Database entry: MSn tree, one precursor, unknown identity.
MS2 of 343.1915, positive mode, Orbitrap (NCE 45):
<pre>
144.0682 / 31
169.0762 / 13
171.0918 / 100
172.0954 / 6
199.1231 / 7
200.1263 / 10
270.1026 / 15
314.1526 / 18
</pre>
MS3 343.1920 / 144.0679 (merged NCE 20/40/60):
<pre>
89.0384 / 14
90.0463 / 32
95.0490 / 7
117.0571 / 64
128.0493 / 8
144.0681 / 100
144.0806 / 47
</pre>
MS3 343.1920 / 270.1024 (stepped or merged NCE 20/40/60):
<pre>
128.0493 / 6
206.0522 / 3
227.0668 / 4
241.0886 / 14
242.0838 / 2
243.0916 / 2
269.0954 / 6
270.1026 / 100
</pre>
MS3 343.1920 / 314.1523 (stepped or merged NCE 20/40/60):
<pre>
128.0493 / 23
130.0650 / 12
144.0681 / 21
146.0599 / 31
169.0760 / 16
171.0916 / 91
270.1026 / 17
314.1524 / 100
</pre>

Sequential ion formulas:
C22H23N4+, minus C13H15N2 gives C9H8N2+
C22H23N4+, minus C4H11N gives C18H12N3+
C22H23N4+, minus C2H5 gives C20H18N4+
So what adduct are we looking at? [M+H]+. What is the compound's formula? C22H22N4. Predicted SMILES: CCn1c(=NN=c2ccc3ccccc3n2CC)ccc2ccccc21.
